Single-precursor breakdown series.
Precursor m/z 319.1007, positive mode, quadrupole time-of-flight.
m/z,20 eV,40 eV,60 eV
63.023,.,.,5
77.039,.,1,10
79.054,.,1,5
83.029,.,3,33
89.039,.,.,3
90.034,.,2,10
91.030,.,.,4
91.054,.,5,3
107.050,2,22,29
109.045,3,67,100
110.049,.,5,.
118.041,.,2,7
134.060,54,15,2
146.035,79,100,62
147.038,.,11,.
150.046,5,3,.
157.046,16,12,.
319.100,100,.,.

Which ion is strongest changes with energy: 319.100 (C15H13F2N4O2+) at the low end, 109.045 (C7H6F+) at the high end.
1. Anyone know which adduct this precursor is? [M+H]+
2. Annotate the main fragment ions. 157.046 C8H7F2O+, 146.035 C7H4N3O+, 134.060 C8H8NO+, 109.045 C7H6F+, 107.050 C7H7O+, 77.039 C6H5+
3. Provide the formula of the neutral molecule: C15H12F2N4O2
4. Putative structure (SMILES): O=C(NCc1ccccc1OC(F)F)c1cnn2ncccc12
